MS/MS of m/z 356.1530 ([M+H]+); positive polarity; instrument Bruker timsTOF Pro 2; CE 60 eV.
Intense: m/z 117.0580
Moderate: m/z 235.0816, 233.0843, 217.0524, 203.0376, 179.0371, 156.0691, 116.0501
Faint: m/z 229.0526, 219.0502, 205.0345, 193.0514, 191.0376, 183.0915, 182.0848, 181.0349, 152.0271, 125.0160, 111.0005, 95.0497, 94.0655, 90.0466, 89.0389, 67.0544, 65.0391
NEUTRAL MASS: 355.1451
PRECURSOR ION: C20H23ClN3O+
FRAGMENTS: 233.0843 C13H14ClN2+; 217.0524 C12H10ClN2+; 179.0371 C9H8ClN2+; 117.0580 C8H7N+; 116.0501 C8H6N+
DIAGNOSTIC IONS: 125.0160 = chlorobenzyl
FORMULA: C20H22ClN3O
RDBE: 11
GROUPS: amide, benzene ring, imidazole, aryl chloride, alkyne
SMILES: c1(-n2ccnc2C2N(C(=O)C#CC(C)C)CC2(C)C)cccc(Cl)c1
NAME: 1-{2-[1-(3-chlorophenyl)-1H-imidazol-2-yl]-3,3-dimethylazetidin-1-yl}-4-methylpent-2-yn-1-one
